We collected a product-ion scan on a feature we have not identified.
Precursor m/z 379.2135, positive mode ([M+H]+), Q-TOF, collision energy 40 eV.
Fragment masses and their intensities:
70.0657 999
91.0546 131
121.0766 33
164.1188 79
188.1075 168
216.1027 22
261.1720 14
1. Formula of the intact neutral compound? C22H26N4O2
2. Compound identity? 2-phenyl-1-{2-[4-(pyridin-2-yl)piperazine-1-carbonyl]pyrrolidin-1-yl}ethan-1-one
3. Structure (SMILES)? O=C(C1CCCN1C(=O)Cc1ccccc1)N1CCN(c2ccccn2)CC1
